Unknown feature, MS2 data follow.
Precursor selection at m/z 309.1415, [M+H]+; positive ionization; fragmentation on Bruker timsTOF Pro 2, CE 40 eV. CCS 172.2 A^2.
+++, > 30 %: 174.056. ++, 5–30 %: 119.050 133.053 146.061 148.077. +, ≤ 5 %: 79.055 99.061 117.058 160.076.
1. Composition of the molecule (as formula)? C16H18F2N2O2
2. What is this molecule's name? N-[(2,2-difluorocyclopentyl)methyl]-5-methoxy-1H-indole-2-carboxamide
3. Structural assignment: c12ccc(OC)cc1cc(C(=O)NCC1CCCC1(F)F)[nH]2
